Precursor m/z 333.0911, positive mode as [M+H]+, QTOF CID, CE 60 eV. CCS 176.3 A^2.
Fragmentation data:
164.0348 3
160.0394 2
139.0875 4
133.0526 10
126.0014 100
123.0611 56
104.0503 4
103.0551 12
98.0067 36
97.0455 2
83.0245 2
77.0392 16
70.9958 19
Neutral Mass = 332.0831
Precursor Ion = C16H17N2O4S+
Fragments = 133.0526 C8H7NO+; 126.0014 C5H4NOS+; 103.0551 C8H7+; 98.0067 C4H4NS+; 77.0392 C6H5+
Diagnostic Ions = 77.0392 = phenyl
Formula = C16H16N2O4S
Rdbe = 10
Groups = ester; amide; benzene ring; thiazole
Smiles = O=C(c1scnc1C)N1CCOc2ccc(C(=O)OCC)cc21
